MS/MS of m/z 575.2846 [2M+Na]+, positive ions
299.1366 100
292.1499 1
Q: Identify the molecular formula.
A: C15H20N2O3
Q: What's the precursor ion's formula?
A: C30H40N4NaO6+
Q: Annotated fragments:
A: 299.1366 C15H20N2NaO3+
Q: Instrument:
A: Bruker timsTOF Pro 2
Q: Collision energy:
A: stepped 20/40/60 eV
Q: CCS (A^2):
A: 227.9
